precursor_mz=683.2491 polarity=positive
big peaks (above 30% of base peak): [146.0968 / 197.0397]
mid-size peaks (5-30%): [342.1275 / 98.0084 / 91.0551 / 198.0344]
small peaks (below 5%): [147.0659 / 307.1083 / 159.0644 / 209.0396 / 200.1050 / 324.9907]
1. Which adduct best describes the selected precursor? [2M+H]+
2. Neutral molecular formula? C18H19N3O2S
3. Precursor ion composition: C36H39N6O4S2+
4. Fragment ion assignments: 146.0968 C10H12N+, 91.0551 C7H7+
5. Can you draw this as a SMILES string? O=C(NCc1nccs1)C1CC(=O)N(c2ccc3c(c2)CCC3)C1
6. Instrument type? Bruker timsTOF Pro 2
7. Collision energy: 60 eV
8. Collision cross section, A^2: 240.2
